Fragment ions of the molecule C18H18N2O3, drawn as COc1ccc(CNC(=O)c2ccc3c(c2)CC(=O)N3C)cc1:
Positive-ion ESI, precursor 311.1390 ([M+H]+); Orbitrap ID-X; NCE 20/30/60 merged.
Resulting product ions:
91.054:6.8 C7H7+|95.049:3.3 C6H7O+|121.064:100.0 C8H9O+|174.055:34.3 C10H8NO2+
